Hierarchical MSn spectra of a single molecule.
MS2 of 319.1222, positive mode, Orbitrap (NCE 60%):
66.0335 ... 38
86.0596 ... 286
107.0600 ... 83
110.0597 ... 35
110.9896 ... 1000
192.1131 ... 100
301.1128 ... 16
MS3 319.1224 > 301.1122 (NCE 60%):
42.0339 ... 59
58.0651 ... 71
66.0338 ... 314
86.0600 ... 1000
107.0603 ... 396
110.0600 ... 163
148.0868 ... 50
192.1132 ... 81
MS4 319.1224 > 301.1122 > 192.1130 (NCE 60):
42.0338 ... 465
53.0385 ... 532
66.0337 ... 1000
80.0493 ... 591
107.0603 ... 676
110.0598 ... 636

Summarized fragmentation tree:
C15H19N4O2S+ -(H2O)-> C15H17N4OS+ -(C5H3NS)-> C10H14N3O+
ADDUCT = [M+H]+
FORMULA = C15H18N4O2S
SMILES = Cc1cc(N2CCOCC2)nc(CNC(=O)c2cccs2)n1
